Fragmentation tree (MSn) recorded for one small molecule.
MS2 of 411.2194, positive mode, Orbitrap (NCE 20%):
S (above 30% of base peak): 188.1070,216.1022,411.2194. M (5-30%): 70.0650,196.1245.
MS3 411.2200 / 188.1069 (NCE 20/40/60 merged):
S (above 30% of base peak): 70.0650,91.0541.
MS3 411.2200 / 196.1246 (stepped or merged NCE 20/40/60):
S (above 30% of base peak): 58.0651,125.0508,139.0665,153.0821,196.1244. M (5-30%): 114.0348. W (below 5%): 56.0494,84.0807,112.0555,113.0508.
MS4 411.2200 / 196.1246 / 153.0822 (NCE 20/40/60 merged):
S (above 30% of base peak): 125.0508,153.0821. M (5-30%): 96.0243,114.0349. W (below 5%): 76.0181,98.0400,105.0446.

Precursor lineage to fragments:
C23H28FN4O2+, minus C11H14FN3O gives C12H14NO+
C23H28FN4O2+, minus C13H13NO2 gives C10H15FN3+, minus C2H5N gives C8H10FN2+
- Name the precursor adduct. [M+H]+
- Chemical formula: C23H27FN4O2
- Tentative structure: O=C(C1CCCN1C(=O)Cc1ccccc1)N1CCCN(c2ncccc2F)CC1
